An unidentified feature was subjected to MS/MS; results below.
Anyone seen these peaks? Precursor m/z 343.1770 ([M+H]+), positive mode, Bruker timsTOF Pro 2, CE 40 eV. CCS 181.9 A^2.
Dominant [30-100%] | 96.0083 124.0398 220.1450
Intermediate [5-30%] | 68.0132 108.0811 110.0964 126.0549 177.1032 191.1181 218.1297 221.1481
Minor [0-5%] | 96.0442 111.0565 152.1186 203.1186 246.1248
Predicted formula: C18H22N4O3. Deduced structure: CCc1nocc1C(=O)N1CC2CCCC2(c2nnc(C3CC3)o2)C1.
